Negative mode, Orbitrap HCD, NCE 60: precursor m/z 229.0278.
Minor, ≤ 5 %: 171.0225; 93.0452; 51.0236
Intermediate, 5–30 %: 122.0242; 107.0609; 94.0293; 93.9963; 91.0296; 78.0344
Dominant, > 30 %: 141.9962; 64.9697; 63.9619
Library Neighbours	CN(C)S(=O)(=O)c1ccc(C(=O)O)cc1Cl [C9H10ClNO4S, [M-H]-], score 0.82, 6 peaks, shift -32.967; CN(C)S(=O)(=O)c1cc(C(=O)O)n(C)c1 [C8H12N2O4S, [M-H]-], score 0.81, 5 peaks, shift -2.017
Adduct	[M-H]-
Formula	C8H10N2O4S
Fragments	141.9962 C5H4NO2S-; 93.9963 CH4NO2S-; 78.0344 C5H4N-; 64.9697 HO2S-; 63.9619 O2S-
Smiles	CN(CC(=O)O)S(=O)(=O)c1cccnc1
